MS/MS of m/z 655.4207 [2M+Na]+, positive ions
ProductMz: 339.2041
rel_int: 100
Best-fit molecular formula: C19H28N2O2
Instrument: Bruker timsTOF Pro 2
Collision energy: 40 eV
Collision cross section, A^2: 257.0
